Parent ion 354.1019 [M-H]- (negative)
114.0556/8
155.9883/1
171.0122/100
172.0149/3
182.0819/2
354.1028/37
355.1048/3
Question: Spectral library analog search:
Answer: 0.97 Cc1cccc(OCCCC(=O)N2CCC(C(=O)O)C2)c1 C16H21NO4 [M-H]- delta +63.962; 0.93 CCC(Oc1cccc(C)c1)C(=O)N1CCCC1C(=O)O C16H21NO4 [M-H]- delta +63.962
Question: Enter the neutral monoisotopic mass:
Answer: 355.1090
Question: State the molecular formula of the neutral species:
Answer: C16H21NO6S
Question: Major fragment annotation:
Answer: 171.0122 C7H7O3S-; 114.0556 C5H8NO2-
Question: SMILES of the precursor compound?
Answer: CS(=O)(=O)c1ccc(OCCCC(=O)N2CCCC2C(=O)O)cc1
Question: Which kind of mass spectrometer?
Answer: Bruker timsTOF Pro 2
Question: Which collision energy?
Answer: 20 eV
Question: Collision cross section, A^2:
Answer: 180.5
